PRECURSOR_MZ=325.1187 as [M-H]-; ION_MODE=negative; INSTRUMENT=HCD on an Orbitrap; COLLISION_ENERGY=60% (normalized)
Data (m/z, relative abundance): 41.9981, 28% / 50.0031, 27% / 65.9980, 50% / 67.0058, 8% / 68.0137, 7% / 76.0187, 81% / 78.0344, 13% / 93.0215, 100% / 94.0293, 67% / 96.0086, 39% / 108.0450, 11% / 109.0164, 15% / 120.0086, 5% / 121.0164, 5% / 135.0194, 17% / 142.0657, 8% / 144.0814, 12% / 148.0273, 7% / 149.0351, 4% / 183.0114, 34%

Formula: C18H18N2O4
Groups: carboxylic acid; amide; methoxy; benzene ring; pyridine
Smiles: COc1cc(C(=O)O)nc(C(=O)NCC2(c3ccccc3)CC2)c1
